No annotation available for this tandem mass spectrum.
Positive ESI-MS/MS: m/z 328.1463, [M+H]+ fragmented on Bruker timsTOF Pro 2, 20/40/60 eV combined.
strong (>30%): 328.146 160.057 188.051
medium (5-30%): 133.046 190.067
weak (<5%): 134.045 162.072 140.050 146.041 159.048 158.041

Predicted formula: C18H18FN3O2
Q: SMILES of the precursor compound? Cc1nc2cc(F)ccc2cc1C(=O)N1CCC2(CNC(=O)C2)C1
What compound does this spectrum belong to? 7-(7-fluoro-2-methylquinoline-3-carbonyl)-2,7-diazaspiro[4.4]nonan-3-one
